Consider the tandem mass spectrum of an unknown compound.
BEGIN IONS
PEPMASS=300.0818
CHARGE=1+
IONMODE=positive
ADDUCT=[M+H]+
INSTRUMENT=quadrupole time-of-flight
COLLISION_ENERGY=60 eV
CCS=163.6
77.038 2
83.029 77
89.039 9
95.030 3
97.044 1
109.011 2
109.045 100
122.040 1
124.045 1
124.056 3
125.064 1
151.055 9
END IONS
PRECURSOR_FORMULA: C12H15FN3O3S+. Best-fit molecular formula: C12H14FN3O3S. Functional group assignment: sulfonamide; benzene ring; aryl fluoride. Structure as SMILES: Cc1c(F)cccc1S(=O)(=O)Nc1noc(C(C)C)n1. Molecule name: 3-fluoro-2-methyl-N-[5-(propan-2-yl)-1,2,4-oxadiazol-3-yl]benzene-1-sulfonamide.
